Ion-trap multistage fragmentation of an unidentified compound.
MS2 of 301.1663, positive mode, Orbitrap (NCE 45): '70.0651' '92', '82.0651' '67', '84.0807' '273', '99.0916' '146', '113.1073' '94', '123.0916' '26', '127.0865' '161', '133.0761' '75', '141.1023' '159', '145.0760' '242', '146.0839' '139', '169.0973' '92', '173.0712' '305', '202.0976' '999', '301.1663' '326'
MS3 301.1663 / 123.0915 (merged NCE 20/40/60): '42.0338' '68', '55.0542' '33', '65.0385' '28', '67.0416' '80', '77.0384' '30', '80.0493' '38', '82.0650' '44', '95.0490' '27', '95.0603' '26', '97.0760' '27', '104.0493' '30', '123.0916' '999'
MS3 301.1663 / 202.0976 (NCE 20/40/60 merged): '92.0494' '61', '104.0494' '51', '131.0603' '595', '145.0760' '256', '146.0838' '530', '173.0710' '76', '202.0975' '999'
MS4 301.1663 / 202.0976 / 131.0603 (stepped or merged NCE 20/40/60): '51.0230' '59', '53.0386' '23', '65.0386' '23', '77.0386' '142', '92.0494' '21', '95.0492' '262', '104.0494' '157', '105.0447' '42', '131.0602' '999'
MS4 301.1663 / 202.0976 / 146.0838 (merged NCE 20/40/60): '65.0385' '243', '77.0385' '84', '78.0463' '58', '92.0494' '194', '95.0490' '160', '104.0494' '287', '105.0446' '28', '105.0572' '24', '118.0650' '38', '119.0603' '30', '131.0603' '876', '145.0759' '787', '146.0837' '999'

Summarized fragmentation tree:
C16H21N4O2+, minus C9H10N2O2 gives C7H11N2+
C16H21N4O2+, minus C5H9NO gives C11H12N3O+, minus C3H5NO gives C8H7N2+
C16H21N4O2+, minus C5H9NO gives C11H12N3O+, minus C2H2NO gives C9H10N2+
Selected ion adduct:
[M+H]+
Predicted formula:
C16H20N4O2
Q: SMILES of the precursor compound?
Cc1nc2ccccc2n1CC(=O)N1CC(=O)NCC1(C)C
